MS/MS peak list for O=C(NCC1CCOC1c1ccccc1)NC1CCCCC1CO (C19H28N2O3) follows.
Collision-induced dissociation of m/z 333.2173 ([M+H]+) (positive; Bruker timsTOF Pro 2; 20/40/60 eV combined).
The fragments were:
tall (> 30 %): [95.0864 [C7H11+]; 128.0629 [C10H8+]; 178.1236 [C11H16NO+]; 185.1294 [C9H17N2O2+]; 333.2164 [C19H29N2O3+]]
medium (5–30 %): [67.0547 [C5H7+]; 115.0552 [C9H7+]; 117.0702 [C9H9+]; 130.1236 [C7H16NO+]; 143.0860 [C11H11+]; 156.1025 [C8H14NO2+]; 161.0967 [C11H13O+]; 173.1292 [C8H17N2O2+]]
short (≤ 5 %): [91.0548 [C7H7+]; 93.0709 [C7H9+]; 113.0969 [C7H13O+]; 116.0620 [C9H8+]; 127.0555 [C10H7+]; 131.0865 [C10H11+]]
